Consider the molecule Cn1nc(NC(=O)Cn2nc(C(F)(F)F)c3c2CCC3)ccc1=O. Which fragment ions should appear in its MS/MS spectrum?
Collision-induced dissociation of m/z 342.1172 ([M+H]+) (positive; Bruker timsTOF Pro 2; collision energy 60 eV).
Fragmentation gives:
80.014 (12), 109.041 (10), 110.048 (11), 111.056 (8), 115.036 (7), 119.061 (13), 126.067 (26), 128.032 (8), 129.040 (12), 138.067 (100), 141.026 (8), 142.047 (13), 152.046 (57), 169.058 (16), 189.064 (28), 197.053 (9)
Ion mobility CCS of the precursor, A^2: 180.5
